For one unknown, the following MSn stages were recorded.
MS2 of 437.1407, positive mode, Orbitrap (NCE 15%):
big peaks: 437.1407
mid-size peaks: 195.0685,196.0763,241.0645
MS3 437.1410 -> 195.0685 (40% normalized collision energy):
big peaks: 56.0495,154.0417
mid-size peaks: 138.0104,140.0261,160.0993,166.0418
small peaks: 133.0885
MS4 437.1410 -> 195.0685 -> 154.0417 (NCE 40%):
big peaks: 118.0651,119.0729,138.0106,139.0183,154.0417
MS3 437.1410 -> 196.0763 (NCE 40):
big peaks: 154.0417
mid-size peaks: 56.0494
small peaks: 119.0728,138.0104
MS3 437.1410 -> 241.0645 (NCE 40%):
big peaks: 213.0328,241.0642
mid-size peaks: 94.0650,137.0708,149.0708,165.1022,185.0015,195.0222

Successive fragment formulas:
C20H26ClN4O3S+ -(C10H14N2O3S)-> C10H12ClN2+ -(C2H3N)-> C8H9ClN+
ADDUCT: [M+H]+
FORMULA: C20H25ClN4O3S
NAME: 8-{[4-(4-CHLOROPHENYL)PIPERAZIN-1-YL]SULFONYL}-2-ETHYL-1H,2H,3H,4H,5H-PYRROLO[1,2-A][1,4]DIAZEPIN-1-ONE
SMILES: CCN1CCCn2cc(S(=O)(=O)N3CCN(c4ccc(Cl)cc4)CC3)cc2C1=O
